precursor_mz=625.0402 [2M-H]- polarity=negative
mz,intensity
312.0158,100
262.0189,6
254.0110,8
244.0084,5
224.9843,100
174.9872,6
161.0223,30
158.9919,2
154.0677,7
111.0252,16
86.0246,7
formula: C10H10F3NO5S
fragments: 244.0084 C9H7FNO4S-, 174.9872 C6H4FO3S-, 111.0252 C6H4FO-, 86.0246 C3H4NO2-
smiles: CN(CC(=O)O)S(=O)(=O)c1cc(F)ccc1OC(F)F
instrument: Bruker timsTOF Pro 2
collision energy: 40 eV
ccs: 208.0
